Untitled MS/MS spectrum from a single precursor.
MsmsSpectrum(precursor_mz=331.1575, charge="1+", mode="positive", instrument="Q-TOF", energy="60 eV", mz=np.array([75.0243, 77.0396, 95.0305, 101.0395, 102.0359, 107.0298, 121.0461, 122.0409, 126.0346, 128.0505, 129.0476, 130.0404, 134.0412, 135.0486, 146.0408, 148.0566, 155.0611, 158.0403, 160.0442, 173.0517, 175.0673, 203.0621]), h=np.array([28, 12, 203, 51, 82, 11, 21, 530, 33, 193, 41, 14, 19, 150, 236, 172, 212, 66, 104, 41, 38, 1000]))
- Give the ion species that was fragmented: [M+H]+
- What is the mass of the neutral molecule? 330.1492
- Formula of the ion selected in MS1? C17H20FN4O2+
- Peak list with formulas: 203.0621 C11H8FN2O+; 160.0442 C9H5FN2+; 158.0403 C10H5FN+; 146.0408 C9H5FN+; 95.0305 C6H4F+
- Formula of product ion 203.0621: C11H8FN2O+
- Neutral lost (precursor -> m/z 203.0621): C6H12N2O
- Molecular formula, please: C17H19FN4O2
- How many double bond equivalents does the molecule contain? 10
- Substructure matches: amide, benzene ring, pyrazole, aryl fluoride
- SMILES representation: Cc1cn(-c2ccccc2F)nc1C(=O)NC1CCC(C(N)=O)C1
